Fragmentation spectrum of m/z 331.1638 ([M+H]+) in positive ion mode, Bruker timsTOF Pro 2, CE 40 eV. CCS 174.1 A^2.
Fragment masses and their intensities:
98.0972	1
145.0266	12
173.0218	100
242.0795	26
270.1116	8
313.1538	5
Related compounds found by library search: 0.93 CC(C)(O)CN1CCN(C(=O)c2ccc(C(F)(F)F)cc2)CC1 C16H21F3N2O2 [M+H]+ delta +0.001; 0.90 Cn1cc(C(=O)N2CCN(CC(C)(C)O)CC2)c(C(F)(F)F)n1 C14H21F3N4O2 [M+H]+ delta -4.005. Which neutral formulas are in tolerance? C11H19FN8O3 (+0.3 ppm), C8H24Cl2N10 (+0.8 ppm), C14H26F3O3P (-1.9 ppm), C16H21F3N2O2 (+3.1 ppm), C14H26N4OS2 (+5.2 ppm); 46 CHNOPSFCl formulas within 10 ppm. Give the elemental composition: C16H21F3N2O2. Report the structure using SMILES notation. CC(C)(O)CN1CCN(C(=O)c2ccccc2C(F)(F)F)CC1.
